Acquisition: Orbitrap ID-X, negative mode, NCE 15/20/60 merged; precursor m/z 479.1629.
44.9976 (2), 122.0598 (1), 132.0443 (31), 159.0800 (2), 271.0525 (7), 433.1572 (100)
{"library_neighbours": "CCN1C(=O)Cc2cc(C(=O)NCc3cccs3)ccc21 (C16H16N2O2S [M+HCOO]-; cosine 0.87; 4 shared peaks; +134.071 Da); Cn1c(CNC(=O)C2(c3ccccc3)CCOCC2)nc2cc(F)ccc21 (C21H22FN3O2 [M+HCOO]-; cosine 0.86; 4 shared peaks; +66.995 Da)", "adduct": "[M+HCOO]-", "formula": "C25H26N2O3S", "precursor_ion": "C26H27N2O5S-", "neutral_losses": "CH2O2 (formic acid from the adduct) to 433.1572", "smiles": "O=C(Cc1ccc(NC(=O)C2(c3ccccc3)CCOCC2)cc1)NCc1cccs1"}
